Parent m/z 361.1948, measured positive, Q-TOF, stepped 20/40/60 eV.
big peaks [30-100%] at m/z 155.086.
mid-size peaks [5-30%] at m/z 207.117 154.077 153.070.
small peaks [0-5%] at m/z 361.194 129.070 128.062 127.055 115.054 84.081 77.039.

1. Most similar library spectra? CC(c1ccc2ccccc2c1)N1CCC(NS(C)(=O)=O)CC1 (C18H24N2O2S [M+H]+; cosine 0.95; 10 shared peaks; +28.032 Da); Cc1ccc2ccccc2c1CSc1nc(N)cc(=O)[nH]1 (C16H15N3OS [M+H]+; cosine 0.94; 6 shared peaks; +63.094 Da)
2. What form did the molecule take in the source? [M+H]+
3. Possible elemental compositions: C12H30ClFN6OS (+0.2 ppm), C28H24 (-0.8 ppm), C20H28N2O2S (+1.0 ppm), C19H30ClFO3 (+2.1 ppm), C21H29O3P (+5.8 ppm); 60 CHNOPSFCl formulas within 10 ppm
4. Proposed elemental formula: C20H28N2O2S
5. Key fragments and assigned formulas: 207.117 C16H15+, 155.086 C12H11+, 154.077 C12H10+, 153.070 C12H9+, 129.070 C10H9+, 127.055 C10H7+
6. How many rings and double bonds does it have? 8
7. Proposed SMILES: CCCS(=O)(=O)NC1CCN(C(C)c2ccc3ccccc3c2)CC1
8. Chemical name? N-{1-[1-(naphthalen-2-yl)ethyl]piperidin-4-yl}propane-1-sulfonamide
